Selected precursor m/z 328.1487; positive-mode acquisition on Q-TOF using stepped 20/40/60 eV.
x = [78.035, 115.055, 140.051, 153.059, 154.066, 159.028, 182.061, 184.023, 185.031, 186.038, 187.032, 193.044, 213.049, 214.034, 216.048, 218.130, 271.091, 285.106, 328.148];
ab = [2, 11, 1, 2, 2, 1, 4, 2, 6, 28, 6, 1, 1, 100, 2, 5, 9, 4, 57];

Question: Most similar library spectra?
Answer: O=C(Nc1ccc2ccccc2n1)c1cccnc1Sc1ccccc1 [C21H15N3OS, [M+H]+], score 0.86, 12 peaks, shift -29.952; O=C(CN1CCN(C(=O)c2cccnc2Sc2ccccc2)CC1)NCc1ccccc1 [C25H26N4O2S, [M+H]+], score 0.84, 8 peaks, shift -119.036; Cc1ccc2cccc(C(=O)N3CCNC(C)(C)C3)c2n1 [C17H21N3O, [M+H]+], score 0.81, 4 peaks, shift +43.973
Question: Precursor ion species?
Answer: [M+H]+
Question: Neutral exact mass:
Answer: 327.1405
Question: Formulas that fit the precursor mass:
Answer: C9H22ClN7O4 (-2.3 ppm), C18H21N3OS (+2.7 ppm), C7H18F5N7O2 (-8.5 ppm), C15H17N7O2 (-9.0 ppm), C18H18FN3O2 (+9.5 ppm); 42 CHNOPSFCl formulas within 10 ppm
Question: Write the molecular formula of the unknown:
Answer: C18H21N3OS
Question: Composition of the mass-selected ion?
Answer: C18H22N3OS+
Question: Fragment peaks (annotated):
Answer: 271.091 C15H15N2OS+; 214.034 C12H8NOS+; 186.038 C11H8NS+
Question: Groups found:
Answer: amide; tertiary amine; benzene ring; pyridine
Question: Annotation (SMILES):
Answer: c1ccccc1Sc1ncccc1C(=O)N1CCCN(C)CC1
